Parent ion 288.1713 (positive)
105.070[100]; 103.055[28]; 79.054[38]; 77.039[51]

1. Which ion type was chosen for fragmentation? [M+H]+
2. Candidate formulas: C16H21N3O2 (+2.3 ppm), C11H22ClN7 (+5.2 ppm), C10H23F2N3O4 (-5.7 ppm), C11H21F4N3O (+6.8 ppm); 14 CHNOPSFCl formulas within 10 ppm
3. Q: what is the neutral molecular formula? C16H21N3O2
4. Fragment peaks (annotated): 105.070 C8H9+, 103.055 C8H7+, 79.054 C6H7+, 77.039 C6H5+
5. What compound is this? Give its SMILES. Cc1ccc(CN(C)C(C)C(=O)Nc2cc(C)no2)cc1
6. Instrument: Bruker timsTOF Pro 2
7. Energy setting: 60 eV
8. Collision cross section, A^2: 171.6
